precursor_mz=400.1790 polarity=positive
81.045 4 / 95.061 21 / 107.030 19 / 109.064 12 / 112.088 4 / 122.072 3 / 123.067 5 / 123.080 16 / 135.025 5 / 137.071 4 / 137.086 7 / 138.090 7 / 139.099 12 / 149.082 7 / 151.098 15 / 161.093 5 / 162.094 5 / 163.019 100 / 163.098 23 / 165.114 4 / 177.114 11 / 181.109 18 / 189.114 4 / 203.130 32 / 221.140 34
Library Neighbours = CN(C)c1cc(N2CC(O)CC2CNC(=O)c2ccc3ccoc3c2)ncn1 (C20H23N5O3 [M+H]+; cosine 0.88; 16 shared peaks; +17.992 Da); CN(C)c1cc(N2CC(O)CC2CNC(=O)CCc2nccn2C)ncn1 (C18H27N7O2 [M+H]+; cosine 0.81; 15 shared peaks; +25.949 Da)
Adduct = [M+H]+
Neutral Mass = 399.1707
Candidate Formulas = C9H25ClF3N9O3 (-0.9 ppm), C17H29ClF3N3S (-1.4 ppm), C20H22FN5O3 (+2.6 ppm), C18H24F3N5S (+3.2 ppm); 89 CHNOPSFCl formulas within 10 ppm
Formula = C20H22FN5O3
Fragments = 163.098 C8H11N4+; 163.019 C9H4FO2+; 107.030 C7H4F+
Groups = amide, alcohol, benzene ring, pyrrolidine, furan, pyrimidine, aryl fluoride
Smiles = CN(C)c1cc(N2CC(O)CC2CNC(=O)c2coc3cc(F)ccc23)ncn1
Instrument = Bruker timsTOF Pro 2
Collision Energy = 60 eV
Ccs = 198.1
